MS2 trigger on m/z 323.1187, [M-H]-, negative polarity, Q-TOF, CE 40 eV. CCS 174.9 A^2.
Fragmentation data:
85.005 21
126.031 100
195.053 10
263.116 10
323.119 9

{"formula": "C14H20N4O3S", "smiles": "Cc1[nH]nc(C(=O)N2CCSC3(CCCCC3)C2)c1[N+](=O)[O-]"}
